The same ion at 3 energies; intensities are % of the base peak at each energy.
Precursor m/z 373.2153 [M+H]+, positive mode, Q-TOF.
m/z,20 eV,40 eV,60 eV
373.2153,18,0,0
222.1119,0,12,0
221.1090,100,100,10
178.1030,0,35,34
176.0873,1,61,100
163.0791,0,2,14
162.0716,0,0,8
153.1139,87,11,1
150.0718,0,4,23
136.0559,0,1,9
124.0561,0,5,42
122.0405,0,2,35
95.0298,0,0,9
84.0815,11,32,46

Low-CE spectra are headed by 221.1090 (C12H14FN2O+); high-CE spectra are headed by 176.0873 (C11H11FN+).
FRAGMENTS	221.1090 C12H14FN2O+; 178.1030 C11H13FN+; 176.0873 C11H11FN+; 163.0791 C10H10FN+; 153.1139 C7H13N4+; 150.0718 C9H9FN+; 124.0561 C7H7FN+; 122.0405 C7H5FN+
FORMULA	C19H25FN6O
NAME	N-{[1-(4-fluorophenyl)pyrrolidin-3-yl]methyl}-2-[(1H-1,2,4-triazol-1-yl)methyl]pyrrolidine-1-carboxamide
SMILES	O=C(NCC1CCN(c2ccc(F)cc2)C1)N1CCCC1Cn1cncn1
